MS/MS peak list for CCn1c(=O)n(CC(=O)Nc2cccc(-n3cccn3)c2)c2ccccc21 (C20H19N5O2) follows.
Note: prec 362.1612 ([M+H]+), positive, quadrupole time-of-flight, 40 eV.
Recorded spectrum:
119.0611   71 [C7H7N2+]
147.0562   93 [C8H7N2O+]
175.0872   1000 [C10H11N2O+]
CCS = 176.9
